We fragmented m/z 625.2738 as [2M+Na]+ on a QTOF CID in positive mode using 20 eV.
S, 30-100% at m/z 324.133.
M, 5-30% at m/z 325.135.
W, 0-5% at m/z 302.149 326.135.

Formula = C16H19N3O3
Fragments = 324.133 C16H19N3NaO3+
